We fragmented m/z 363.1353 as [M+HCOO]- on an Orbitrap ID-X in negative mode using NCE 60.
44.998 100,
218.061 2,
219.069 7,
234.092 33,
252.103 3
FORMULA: C20H18N2O2
SMILES: c1c(OC)cccc1-c1cc(C(=O)NC2CC2)c2ccccc2n1
